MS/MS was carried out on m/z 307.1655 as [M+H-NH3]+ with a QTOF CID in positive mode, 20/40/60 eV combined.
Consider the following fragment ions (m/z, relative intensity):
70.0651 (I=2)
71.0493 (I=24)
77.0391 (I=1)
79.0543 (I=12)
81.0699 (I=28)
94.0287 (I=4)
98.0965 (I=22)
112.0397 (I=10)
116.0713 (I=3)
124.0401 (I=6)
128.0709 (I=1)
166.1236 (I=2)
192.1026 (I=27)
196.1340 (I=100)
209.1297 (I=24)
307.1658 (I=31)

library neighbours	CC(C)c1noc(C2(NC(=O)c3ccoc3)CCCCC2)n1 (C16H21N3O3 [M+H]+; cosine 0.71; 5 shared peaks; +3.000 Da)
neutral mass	323.1845
formula	C16H25N3O4
groups	amide
smiles	NC(=O)C1CC1C(=O)NCCC1(CNC(=O)C2CCCO2)CC1
